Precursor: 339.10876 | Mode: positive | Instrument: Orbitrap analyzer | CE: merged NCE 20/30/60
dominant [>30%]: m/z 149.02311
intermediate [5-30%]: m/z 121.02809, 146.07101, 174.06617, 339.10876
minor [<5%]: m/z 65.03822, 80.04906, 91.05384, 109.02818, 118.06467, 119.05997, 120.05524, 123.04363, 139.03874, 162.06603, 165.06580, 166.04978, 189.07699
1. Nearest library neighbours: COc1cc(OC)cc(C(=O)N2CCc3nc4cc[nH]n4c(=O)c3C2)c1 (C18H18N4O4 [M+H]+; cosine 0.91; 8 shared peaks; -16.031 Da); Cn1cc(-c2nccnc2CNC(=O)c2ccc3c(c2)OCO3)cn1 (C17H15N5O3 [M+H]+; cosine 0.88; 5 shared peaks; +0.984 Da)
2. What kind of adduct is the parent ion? [M+H]+
3. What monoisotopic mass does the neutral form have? 338.1015
4. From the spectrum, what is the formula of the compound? C17H14N4O4
5. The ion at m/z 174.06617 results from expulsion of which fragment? C8H7NO3
6. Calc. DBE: 13
7. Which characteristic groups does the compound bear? amide, benzene ring, pyrazole, pyrimidine
8. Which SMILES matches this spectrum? O=C(c1ccc2c(c1)OCO2)N1CCc2nc3cc[nH]n3c(=O)c2C1
9. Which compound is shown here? 7-(1,3-benzodioxol-5-ylcarbonyl)-5,6,7,8-tetrahydropyrazolo[1,5-a]pyrido[4,3-d]pyrimidin-9(1H)-one
